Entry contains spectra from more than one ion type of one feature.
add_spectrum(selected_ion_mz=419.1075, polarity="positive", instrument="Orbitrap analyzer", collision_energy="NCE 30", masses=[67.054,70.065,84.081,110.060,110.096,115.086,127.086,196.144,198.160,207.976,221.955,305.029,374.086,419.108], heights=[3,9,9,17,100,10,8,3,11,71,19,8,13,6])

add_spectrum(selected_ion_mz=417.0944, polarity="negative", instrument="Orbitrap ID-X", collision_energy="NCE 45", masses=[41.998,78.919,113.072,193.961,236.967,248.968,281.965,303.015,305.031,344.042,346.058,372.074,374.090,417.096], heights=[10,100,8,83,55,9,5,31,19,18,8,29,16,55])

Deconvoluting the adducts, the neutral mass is 418.1002 from 419.1075 as [M+H]+, 418.1017 from 417.0944 as [M-H]-.
Write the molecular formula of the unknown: C19H23BrN4O2. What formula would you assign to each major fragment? from the [M-H]- precursor, 372.074 C18H19BrN3O-; 303.015 C14H12BrN2O-; 236.967 C9H6BrN2O-; 193.961 C8H5BrN-; 78.919 Br-. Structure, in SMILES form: NC(=O)C1CCCN1C1CCN(C(=O)c2cc3c(Br)cccc3[nH]2)CC1.
